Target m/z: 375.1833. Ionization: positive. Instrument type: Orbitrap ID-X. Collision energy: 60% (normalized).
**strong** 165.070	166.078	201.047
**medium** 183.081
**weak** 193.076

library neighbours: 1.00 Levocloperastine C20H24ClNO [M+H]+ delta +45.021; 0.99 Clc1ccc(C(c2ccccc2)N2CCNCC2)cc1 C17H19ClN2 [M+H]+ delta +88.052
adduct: [M+H]+
neutral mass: 374.1761
candidate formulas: C12H23FN10OS (-0.2 ppm), C21H27ClN2O2 (-0.2 ppm), C13H29Cl2FN6O (-1.0 ppm), C13H31ClN4O4S (+1.5 ppm), C16H27ClF4N2O (+3.3 ppm); 37 CHNOPSFCl formulas within 5 ppm
formula: C21H27ClN2O2
smiles: OCCOCCN1CCN(C(c2ccccc2)c2ccc(Cl)cc2)CC1
name: hydroxyzine
